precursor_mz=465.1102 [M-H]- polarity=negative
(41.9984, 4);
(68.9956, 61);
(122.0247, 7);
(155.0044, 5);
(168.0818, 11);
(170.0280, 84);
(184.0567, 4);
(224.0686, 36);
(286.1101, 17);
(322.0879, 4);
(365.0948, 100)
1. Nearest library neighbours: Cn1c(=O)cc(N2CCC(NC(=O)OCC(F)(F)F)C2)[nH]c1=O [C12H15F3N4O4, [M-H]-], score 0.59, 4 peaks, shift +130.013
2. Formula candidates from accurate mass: C22H21F3N2O4S (+0.1 ppm), C17H29Cl2FO9 (+0.5 ppm), C22H19ClF4N4O (-1.9 ppm), C22H20Cl2N8 (-2.8 ppm); 194 CHNOPSFCl formulas within 5 ppm
3. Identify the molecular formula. C22H21F3N2O4S
4. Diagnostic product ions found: 41.9984 = cyanate
5. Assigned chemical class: Anilides
6. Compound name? Esaxerenone
7. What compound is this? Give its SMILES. c1cc(NC(=O)c2cn(CCO)c(-c3ccccc3C(F)(F)F)c2C)ccc1S(C)(=O)=O
8. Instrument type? Orbitrap ID-X
9. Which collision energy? NCE 45%
